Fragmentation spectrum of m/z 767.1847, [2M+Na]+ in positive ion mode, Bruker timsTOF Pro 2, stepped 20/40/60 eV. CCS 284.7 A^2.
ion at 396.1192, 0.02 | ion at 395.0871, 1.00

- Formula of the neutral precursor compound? C16H16ClF3N4O
